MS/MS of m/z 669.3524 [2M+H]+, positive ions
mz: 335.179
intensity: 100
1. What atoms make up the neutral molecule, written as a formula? C18H26N2O2S
2. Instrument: Bruker timsTOF Pro 2
3. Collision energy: 20 eV
4. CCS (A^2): 249.8
